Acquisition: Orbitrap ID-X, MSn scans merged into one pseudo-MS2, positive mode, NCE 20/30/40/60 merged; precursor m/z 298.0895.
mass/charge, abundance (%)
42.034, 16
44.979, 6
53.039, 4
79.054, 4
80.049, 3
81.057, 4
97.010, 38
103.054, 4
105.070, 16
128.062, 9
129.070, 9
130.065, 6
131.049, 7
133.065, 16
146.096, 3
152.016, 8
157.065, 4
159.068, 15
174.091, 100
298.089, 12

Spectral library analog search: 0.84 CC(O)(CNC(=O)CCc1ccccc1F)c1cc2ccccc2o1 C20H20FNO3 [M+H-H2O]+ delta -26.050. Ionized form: [M+H-H2O]+. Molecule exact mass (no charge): 315.0929. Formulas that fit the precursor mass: C17H17NO3S (-0.4 ppm), C10H11F6N5 (+2.9 ppm), C11H20Cl2FN3O2 (+3.6 ppm), C10H20ClFN3O3P (+4.1 ppm); 25 CHNOPSFCl formulas within 5 ppm. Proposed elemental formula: C17H17NO3S. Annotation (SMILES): CC(O)(CNC(=O)Cc1ccsc1)c1cc2ccccc2o1.
